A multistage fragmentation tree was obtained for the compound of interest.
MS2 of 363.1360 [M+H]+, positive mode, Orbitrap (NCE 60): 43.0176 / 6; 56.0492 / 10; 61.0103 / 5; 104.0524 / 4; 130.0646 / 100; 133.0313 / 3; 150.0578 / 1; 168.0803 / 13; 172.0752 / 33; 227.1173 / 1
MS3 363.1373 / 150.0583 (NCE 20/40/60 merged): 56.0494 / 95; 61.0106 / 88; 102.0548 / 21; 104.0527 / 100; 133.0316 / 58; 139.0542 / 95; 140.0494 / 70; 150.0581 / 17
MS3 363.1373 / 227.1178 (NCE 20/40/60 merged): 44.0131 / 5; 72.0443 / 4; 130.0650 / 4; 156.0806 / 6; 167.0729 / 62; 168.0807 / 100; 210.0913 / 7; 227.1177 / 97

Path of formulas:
C18H23N2O4S+, minus C13H11NO2 gives C5H12NO2S+
C18H23N2O4S+, minus C4H8O3S gives C14H15N2O+
- what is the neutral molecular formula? C18H22N2O4S
- Which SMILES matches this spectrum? CSCCC(NC(=O)CCn1cc(C(C)=O)c2ccccc21)C(=O)O
